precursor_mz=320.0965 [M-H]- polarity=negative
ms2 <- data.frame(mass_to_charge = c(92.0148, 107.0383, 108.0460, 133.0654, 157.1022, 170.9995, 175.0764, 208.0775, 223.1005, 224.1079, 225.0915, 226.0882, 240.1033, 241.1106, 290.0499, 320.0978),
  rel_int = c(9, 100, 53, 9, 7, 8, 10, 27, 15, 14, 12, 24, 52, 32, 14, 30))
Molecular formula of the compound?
C16H19NO4S
Detected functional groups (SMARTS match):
phenol, methoxy, aniline nitrogen, sulfonamide, benzene ring
Proposed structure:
COc1ccc(C(C)C)cc1S(=O)(=O)Nc1cccc(O)c1
Which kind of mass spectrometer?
Bruker timsTOF Pro 2
CE:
40 eV
CCS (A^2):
174.4
